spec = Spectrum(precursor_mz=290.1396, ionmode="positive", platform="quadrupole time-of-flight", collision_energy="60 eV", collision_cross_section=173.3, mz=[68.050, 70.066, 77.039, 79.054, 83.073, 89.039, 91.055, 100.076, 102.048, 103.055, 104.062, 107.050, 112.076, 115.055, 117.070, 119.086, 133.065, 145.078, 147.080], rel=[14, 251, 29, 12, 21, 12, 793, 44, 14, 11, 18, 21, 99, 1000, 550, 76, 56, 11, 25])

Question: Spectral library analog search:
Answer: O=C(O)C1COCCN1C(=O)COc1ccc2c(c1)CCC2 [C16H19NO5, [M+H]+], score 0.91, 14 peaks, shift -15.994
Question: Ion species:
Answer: [M+H]+
Question: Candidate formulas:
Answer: C7H21FN5O4P (+2.8 ppm), C16H19NO4 (+3.2 ppm), C14H21F2NOS (+3.9 ppm), C10H20N5O3P (+6.7 ppm); 23 CHNOPSFCl formulas within 10 ppm
Question: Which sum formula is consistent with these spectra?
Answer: C16H19NO4
Question: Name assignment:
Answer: 1-[2-(2,3-dihydro-1H-inden-5-yloxy)acetyl]pyrrolidine-2-carboxylic acid
Question: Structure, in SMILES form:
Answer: O=C(O)C1CCCN1C(=O)COc1ccc2c(c1)CCC2
